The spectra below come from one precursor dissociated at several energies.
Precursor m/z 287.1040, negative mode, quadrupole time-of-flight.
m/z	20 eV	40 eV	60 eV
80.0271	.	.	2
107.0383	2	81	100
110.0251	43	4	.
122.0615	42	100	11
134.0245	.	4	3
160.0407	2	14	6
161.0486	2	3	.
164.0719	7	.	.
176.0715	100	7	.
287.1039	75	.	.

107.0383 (C6H5NO-) becomes the base peak at high energy, while 176.0715 (C10H10NO2-) holds that role at low energy.
Adduct: [M-H]-
Fragments: 176.0715 C10H10NO2-, 160.0407 C9H6NO2-, 122.0615 C7H8NO-, 110.0251 C5H4NO2-, 107.0383 C6H5NO-
Formula: C15H16N2O4
Smiles: COc1cccc(NC(=O)CCNC(=O)c2ccoc2)c1
Name: 3-[(furan-3-yl)formamido]-N-(3-methoxyphenyl)propanamide
